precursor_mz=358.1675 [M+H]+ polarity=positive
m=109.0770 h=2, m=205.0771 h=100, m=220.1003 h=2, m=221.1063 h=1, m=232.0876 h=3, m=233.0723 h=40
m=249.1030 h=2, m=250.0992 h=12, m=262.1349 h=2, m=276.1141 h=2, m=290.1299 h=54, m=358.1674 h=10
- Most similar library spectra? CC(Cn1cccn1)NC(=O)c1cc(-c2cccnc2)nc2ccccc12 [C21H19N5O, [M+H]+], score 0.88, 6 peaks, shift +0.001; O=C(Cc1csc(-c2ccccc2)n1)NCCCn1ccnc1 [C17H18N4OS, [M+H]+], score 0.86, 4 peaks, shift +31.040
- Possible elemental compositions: C21H19N5O (+3.5 ppm), C17H24FNO6 (+4.1 ppm), C15H26F3NO3S (+4.7 ppm), C21H27NS2 (+4.8 ppm), C14H26ClF2N3O3 (-8.0 ppm); 51 CHNOPSFCl formulas within 10 ppm
- Elemental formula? C21H19N5O
- RDB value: 15
- SMILES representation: CC(Cn1cccn1)NC(=O)c1cc(-c2ccncc2)nc2ccccc12
- MS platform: Bruker timsTOF Pro 2
- Which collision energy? 40 eV
- CCS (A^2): 193.3
